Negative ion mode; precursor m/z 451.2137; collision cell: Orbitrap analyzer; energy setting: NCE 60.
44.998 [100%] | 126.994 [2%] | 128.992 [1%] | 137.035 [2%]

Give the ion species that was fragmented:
[M+HCOO]-
Neutral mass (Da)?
406.2151
What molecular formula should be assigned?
C19H30N6O2S
What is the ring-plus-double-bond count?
8
Suggested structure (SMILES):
CN(C1CN(c2ccc3nnc(C(C)(C)C)n3n2)C1)S(=O)(=O)C1CCCCC1
